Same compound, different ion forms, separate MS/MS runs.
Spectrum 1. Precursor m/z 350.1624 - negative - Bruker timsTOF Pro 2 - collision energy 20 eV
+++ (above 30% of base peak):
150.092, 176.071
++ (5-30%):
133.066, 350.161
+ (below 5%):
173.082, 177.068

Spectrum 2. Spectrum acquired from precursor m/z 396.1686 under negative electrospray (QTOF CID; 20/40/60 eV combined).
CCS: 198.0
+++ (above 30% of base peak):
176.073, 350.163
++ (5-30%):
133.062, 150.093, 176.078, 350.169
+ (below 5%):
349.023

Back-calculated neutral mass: 351.1697 from 350.1624 as [M-H]-, 351.1704 from 396.1686 as [M+HCOO]-.
{"formula": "C19H21N5O2", "fragments": "from the [M-H]- precursor, 176.071 C10H10NO2-; 150.092 C9H12NO-; 133.066 C9H9O-", "smiles": "CC(Cc1cccc(O)c1)NC(=O)Nc1ccn(Cc2ccccn2)n1"}
